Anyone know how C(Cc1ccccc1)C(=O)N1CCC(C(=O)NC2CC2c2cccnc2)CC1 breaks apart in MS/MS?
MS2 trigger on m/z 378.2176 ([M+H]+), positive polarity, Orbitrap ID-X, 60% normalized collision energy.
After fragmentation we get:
>30%: 84.0804 [C5H10N+] 105.0695 [C8H9+] 112.0753 [C6H10NO+] 118.0647 [C8H8N+]
5-30%: 55.0540 [C4H7+] 56.0492 [C3H6N+] 91.0538 [C7H7+] 94.0647 [C6H8N+] 135.0913 [C8H11N2+]
<5%: 68.0491 [C4H6N+] 79.0539 [C6H7+] 92.0490 [C6H6N+] 117.0569 [C8H7N+]
